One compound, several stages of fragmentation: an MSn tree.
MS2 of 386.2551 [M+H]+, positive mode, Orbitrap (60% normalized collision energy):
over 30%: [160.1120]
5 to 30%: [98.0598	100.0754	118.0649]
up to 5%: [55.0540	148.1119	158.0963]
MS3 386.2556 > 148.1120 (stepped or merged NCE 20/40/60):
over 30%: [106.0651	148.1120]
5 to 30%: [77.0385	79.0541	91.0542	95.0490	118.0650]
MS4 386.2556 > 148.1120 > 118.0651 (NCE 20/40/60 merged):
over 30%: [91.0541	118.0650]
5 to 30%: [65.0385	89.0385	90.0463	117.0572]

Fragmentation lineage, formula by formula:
C21H32N5O2+ -(C11H18N4O2)-> C10H14N+ -(C2H6)-> C8H8N+
Q: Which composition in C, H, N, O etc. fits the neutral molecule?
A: C21H31N5O2
Q: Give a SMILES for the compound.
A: O=C(NCc1ccccc1N1CCCC1)N1CCN(C(=O)N2CCCC2)CC1
